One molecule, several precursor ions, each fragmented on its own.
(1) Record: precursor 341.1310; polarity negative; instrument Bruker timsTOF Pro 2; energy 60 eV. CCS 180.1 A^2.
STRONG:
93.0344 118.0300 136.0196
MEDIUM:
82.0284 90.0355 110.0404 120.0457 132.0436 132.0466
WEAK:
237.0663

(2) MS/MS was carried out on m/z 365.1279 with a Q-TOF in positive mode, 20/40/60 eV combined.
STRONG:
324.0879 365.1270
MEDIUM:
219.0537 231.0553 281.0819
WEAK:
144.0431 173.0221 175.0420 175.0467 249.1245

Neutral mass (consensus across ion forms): 342.1383 from 341.1310 as [M-H]-; 342.1387 from 365.1279 as [M+Na]+
{"formula": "C19H19FN2O3", "fragments": "from the [M-H]- precursor, 237.0663 C14H9N2O2-; 120.0457 C7H6NO-; 118.0300 C7H4NO-; 110.0404 C6H5FN-; 93.0344 C6H5O-", "smiles": "C=CCOc1ccccc1CNC(=O)c1cc(NC(C)=O)ccc1F", "name": "5-acetamido-2-fluoro-N-{[2-(prop-2-en-1-yloxy)phenyl]methyl}benzamide"}
